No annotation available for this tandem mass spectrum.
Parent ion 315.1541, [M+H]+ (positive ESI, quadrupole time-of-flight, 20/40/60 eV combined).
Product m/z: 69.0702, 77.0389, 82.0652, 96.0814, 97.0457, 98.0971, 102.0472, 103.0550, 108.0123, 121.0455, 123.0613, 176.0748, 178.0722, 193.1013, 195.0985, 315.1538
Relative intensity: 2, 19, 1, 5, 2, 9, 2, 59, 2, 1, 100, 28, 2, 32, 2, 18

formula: C15H23FN2O2S
smiles: CC(NC1CCN(S(C)(=O)=O)CC1C)c1ccccc1F
